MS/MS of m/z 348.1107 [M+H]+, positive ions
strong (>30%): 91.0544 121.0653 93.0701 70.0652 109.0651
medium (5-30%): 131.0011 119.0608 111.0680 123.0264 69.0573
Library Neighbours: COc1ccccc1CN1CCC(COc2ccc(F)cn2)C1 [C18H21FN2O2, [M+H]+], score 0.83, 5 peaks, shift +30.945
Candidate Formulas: C17H18ClN3O3 (-0.7 ppm), C10H17F4N5O2S (-1.4 ppm), C11H21F3N3O2PS (-2.9 ppm); 34 CHNOPSFCl formulas within 5 ppm
Formula: C17H18ClN3O3
Precursor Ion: C17H19ClN3O3+
Fragments: 131.0011 C4H4ClN2O+; 121.0653 C8H9O+; 119.0608 C7H7N2+; 111.0680 C6H9NO+; 109.0651 C7H9O+; 93.0701 C7H9+; 91.0544 C7H7+; 70.0652 C4H8N+
Smiles: Cc1ccccc1OCC(=O)N1CCC(Oc2ncc(Cl)cn2)C1
Instrument: Orbitrap ID-X
Collision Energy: 60% (normalized)
